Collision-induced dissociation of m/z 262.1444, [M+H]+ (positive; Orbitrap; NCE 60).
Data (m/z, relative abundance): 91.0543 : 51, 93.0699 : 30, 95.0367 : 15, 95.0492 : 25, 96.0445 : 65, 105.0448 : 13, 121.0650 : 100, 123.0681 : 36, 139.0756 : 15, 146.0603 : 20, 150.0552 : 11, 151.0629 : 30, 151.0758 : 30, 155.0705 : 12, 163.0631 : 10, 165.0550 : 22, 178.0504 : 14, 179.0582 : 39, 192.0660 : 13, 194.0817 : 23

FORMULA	C15H19NO3
SMILES	COc1c(C)c(OCC=C(C)C)cc2c1CNC2=O
NAME	Zinnimidine
